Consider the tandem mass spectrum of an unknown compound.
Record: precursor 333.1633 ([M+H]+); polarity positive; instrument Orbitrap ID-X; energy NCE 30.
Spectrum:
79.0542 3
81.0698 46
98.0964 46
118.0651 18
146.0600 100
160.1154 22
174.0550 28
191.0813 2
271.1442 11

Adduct [M+H]+ -> M = 333.1633 - 1.0073 = 332.1560 Da
Formula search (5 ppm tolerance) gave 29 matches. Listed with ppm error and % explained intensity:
C18H24N2O2S +0.5 ppm, 100%
C8H22F2N8O2S +1.7 ppm, 83%
C13H19F3N6O -3.7 ppm, 77%
Final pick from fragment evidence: C18H24N2O2S, at +0.5 ppm, RDBE 8.
Given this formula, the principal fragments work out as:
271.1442 C16H19N2O2+, loss of C2H6S
174.0550 C10H8NO2+, loss of C8H17NS
160.1154 C8H18NS+, loss of C10H7NO2
146.0600 C9H8NO+, loss of C9H17NOS
118.0651 C8H8N+, loss of C10H17NO2S
98.0964 C6H12N+, loss of C12H13NO2S
81.0698 C6H9+, loss of C12H16N2O2S
Substructures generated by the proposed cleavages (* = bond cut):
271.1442 *C1CCCCN(C(=O)CN2C(=O)Cc3ccccc32)C1
174.0550 *C(=O)CN1C(=O)Cc2ccccc21
160.1154 *N1CCCCC(SCC)C1
146.0600 *CN1C(=O)Cc2ccccc21
Pretty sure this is CCSC1CCCCN(C(=O)CN2C(=O)Cc3ccccc32)C1 - formula checks out as C18H24N2O2S.
